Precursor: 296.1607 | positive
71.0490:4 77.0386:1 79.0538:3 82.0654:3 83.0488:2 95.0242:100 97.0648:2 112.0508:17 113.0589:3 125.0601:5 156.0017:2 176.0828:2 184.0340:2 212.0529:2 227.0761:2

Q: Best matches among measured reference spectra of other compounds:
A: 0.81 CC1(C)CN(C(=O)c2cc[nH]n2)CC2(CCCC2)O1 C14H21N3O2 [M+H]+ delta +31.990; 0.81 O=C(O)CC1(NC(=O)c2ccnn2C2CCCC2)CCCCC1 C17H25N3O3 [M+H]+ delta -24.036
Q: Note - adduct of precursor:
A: [M+H]+
Q: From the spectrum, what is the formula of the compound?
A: C14H21N3O4
Q: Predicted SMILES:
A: CC(C)n1nccc1C(=O)NC1(CC(=O)O)CCOCC1
Q: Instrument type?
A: Bruker timsTOF Pro 2
Q: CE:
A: 40 eV
Q: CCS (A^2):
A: 169.6
